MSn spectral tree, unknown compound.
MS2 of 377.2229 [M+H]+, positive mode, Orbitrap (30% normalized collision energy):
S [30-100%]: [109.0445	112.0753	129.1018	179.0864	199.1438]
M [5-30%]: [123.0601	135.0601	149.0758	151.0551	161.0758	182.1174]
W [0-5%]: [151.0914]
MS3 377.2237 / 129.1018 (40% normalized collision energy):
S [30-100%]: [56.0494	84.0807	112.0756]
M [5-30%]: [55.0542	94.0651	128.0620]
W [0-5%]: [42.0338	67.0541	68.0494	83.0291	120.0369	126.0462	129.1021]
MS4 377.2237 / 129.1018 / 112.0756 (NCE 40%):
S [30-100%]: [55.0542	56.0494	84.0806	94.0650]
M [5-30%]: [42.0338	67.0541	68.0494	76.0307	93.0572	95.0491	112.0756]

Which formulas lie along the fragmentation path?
C21H30FN2O3+, minus C15H17FO2 gives C6H13N2O+, minus H3N gives C6H10NO+
1. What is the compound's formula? C21H29FN2O3
2. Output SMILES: CC(C)C(=O)N1CCC(C(=O)NC2(c3ccc(F)cc3)CCOCC2)CC1
3. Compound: N-[4-(4-fluorophenyl)oxan-4-yl]-1-(2-methylpropanoyl)piperidine-4-carboxamide
